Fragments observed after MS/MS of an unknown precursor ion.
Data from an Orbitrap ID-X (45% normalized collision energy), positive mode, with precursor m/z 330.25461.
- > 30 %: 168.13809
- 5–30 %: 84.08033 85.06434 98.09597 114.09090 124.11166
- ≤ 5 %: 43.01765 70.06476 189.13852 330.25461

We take [M+H]+, so the intact neutral weighs 330.25461 - 1.0073 = 329.2473 Da.
Only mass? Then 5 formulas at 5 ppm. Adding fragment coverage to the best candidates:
C17H32FN3O2 -1.6 ppm, 98%
C20H31N3O +1.9 ppm, 100%
C10H29F2N9O +3.1 ppm, 0%
C18H36NO2P -3.1 ppm, 98%
C19H36ClNO -3.7 ppm, 98%
Tied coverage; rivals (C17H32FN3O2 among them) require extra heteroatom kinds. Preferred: C20H31N3O, +1.9 ppm, RDBE 7.
Diagnostic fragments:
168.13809 C10H18NO+, loss of C10H14N2
124.11166 C8H14N+, loss of C12H18N2O
114.09090 C6H12NO+, loss of C14H20N2
98.09597 C6H12N+, loss of C14H20N2O
85.06434 C5H9O+, loss of C15H23N3
84.08033 C5H10N+, loss of C15H22N2O; tetrahydropyridinium (piperidine type)
43.01765 C2H3O+, loss of C18H29N3
Annotation: c1ccc(N2CCN(C3CCN(CC4CCCO4)CC3)CC2)cc1, C20H31N3O
